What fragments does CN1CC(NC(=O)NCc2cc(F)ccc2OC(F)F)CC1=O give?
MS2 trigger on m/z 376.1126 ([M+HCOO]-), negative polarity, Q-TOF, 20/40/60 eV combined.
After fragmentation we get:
large (over 30%):
140.0516 [C7H7FNO-]	233.0546 [C9H8F3N2O2-]	330.1076 [C14H15F3N3O3-]
medium (5 to 30%):
111.0258	124.0340	150.0357 [C8H5FNO-]	183.0584	280.1109
Collision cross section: 181.9
